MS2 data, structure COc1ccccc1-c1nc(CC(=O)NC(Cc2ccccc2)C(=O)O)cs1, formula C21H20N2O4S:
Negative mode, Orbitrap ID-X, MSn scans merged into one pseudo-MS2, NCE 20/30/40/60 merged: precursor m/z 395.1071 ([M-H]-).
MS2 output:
72.0087:28[C2H2NO2-] 91.0549:4[C7H7-] 103.0550:21[C8H7-] 118.0294:6 147.0445:100[C9H7O2-] 164.0706:88[C9H10NO2-] 190.0324:3[C10H8NOS-] 395.1050:8[C21H19N2O4S-]
